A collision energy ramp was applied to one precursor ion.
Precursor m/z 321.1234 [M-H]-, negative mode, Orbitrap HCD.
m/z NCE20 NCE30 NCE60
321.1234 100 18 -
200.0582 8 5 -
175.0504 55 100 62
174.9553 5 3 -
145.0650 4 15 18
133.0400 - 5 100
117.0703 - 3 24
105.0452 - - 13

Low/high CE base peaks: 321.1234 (C19H17N2O3-) / 133.0400 (C7H5N2O-).
1. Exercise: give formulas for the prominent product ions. 175.0504 C9H7N2O2-, 145.0650 C10H9O-, 133.0400 C7H5N2O-, 117.0703 C9H9-, 105.0452 C6H5N2-
2. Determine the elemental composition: C19H18N2O3
3. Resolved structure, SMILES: CC(=O)Nc1ccc(NC(=O)c2oc3ccc(C)cc3c2C)cc1
